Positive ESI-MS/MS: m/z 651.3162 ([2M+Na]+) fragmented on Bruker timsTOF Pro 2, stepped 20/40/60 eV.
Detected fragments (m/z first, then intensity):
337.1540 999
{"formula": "C18H22N2O3"}
